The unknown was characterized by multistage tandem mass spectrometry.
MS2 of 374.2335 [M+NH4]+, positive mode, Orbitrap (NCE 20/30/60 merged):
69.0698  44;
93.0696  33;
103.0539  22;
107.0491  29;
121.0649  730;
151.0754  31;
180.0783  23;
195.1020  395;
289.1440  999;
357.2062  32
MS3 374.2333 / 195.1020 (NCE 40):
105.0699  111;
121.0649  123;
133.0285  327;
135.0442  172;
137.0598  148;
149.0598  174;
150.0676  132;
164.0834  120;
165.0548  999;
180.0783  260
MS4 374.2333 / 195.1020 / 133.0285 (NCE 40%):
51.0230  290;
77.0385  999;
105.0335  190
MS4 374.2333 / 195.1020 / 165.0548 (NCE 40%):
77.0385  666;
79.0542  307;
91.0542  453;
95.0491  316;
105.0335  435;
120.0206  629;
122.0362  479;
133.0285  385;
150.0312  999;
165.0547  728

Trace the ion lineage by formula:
C22H32NO4+, minus C11H17NO gives C11H15O3+, minus C3H10O gives C8H5O2+
C22H32NO4+, minus C11H17NO gives C11H15O3+, minus C2H6 gives C9H9O3+
State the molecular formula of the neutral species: C22H28O4. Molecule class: Phenylpropanoids and polyketides > Stilbenes. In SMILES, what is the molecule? COc1cc(CCc2ccc(OCC=C(C)C)cc2)cc(OC)c1OC.
